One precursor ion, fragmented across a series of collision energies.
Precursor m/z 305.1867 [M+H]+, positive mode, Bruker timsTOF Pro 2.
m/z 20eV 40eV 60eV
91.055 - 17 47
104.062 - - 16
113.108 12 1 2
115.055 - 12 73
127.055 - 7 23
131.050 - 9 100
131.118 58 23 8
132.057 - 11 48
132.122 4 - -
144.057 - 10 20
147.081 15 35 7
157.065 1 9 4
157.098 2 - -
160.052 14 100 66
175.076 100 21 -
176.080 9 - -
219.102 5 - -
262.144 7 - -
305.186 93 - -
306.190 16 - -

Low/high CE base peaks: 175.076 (C11H11O2+) / 131.050 (C9H7O+).
1. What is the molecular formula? C17H24N2O3
2. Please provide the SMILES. COc1ccccc1C1CC1C(=O)N1CCN(CCO)CC1
